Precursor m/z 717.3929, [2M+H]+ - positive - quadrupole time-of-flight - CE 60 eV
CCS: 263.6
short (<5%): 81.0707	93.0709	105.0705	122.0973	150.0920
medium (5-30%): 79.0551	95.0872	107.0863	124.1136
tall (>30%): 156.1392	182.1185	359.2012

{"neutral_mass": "358.1926", "formula": "C17H30N2O4S", "precursor_ion": "C34H61N4O8S2+", "fragments": "182.1185 C10H16NO2+; 156.1392 C9H18NO+; 124.1136 C8H14N+; 107.0863 C8H11+; 95.0872 C7H11+", "smiles": "COCC1(C2CCC2)CN(C(=O)NCCC2CCS(=O)(=O)CC2)C1"}
